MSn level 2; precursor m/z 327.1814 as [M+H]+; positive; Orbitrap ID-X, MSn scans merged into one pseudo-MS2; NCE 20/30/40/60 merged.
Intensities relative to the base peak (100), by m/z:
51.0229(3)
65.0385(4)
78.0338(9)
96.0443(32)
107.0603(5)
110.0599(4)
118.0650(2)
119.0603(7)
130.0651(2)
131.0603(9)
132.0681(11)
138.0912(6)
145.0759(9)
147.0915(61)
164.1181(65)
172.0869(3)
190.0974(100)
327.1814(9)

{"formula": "C18H22N4O2", "groups": "urea; benzene ring; pyridine; pyrrolidine", "smiles": "CCOc1cccc(NC(=O)NC2CCN(c3ccccn3)C2)c1"}
